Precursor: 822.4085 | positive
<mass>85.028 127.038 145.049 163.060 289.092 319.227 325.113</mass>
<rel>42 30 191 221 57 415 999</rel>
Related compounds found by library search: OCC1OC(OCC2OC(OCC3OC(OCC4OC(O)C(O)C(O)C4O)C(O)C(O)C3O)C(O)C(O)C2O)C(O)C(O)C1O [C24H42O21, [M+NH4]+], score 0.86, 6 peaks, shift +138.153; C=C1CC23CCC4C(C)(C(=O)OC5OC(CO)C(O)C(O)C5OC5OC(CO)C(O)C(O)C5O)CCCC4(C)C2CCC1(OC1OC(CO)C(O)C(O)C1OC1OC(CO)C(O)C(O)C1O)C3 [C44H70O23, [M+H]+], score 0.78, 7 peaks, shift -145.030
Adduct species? [M+NH4]+
Identify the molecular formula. C38H60O18
What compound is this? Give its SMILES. C=C1CC23CCC4C(C)(C(=O)O)CCCC4(C)C2CCC1(OC1OC(CO)C(O)C(OC2OC(CO)C(O)C(O)C2O)C1OC1OC(CO)C(O)C(O)C1O)C3
Annotated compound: Rebaudioside B
Which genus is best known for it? Stevia
MS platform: Orbitrap ID-X
Which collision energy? NCE 15
